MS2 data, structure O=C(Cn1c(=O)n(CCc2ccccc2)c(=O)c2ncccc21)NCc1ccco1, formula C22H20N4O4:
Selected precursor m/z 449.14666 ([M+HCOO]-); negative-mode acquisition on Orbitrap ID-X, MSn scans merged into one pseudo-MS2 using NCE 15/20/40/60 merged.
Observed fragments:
(41.99827,6) (44.99766,10) (78.03484,7) (93.04558,4) (133.04044,16) (146.03578,12) (148.05128,8) (162.03028,57) (176.04609,6) (256.07239,46) (266.09300,41) (278.11689,4) (280.10861,100) (299.07811,4) (306.08797,3) (403.14036,81)
